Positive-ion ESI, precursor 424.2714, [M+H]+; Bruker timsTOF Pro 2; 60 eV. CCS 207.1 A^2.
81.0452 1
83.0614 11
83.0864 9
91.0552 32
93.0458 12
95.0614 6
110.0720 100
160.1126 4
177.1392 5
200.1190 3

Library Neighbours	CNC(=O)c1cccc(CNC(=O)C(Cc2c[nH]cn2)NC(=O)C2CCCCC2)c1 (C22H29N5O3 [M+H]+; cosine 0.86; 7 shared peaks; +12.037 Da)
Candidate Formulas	C24H33N5O2 (+1.6 ppm), C16H34F5N5O2 (+2.0 ppm), C19H33F4N5O (+4.7 ppm), C21H39F2NO3S (+5.3 ppm), C21H37N5O2S (-6.3 ppm); 37 CHNOPSFCl formulas within 10 ppm
Formula	C24H33N5O2
Fragments	110.0720 C5H8N3+; 93.0458 C5H5N2+; 91.0552 C7H7+; 83.0864 C6H11+; 83.0614 C4H7N2+
Smiles	C(=O)(NC1CCN(Cc2ccccc2)C1)C(Cc1c[nH]cn1)NC(=O)C1CCCCC1
Name	N-(1-benzylpyrrolidin-3-yl)-2-(cyclohexylformamido)-3-(1H-imidazol-4-yl)propanamide
